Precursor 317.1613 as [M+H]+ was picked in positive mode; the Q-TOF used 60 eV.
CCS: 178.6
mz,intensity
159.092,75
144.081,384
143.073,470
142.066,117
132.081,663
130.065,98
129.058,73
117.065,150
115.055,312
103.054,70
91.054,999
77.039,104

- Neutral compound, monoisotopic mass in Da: 316.1535
- MolecularFormula: C16H20N4O3
- What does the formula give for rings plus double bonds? 9
- Tentative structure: COC(=O)C(C)(C)NC(=O)c1nnn(-c2ccc(C)cc2)c1C
- Identify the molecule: methyl 2-methyl-2-{[5-methyl-1-(4-methylphenyl)-1H-1,2,3-triazol-4-yl]formamido}propanoate
